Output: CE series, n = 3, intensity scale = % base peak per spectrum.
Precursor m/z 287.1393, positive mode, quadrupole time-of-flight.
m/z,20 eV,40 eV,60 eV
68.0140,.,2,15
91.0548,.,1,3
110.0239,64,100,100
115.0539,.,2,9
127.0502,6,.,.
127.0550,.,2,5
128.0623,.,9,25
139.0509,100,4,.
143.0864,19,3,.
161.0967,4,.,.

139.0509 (C6H7N2O2+) rules the low-energy spectrum, and 110.0239 (C5H4NO2+) rules the high-energy one.
{"adduct": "[M+H]+", "formula": "C16H18N2O3", "smiles": "Cc1ocnc1C(=O)NCC1CCOC1c1ccccc1"}
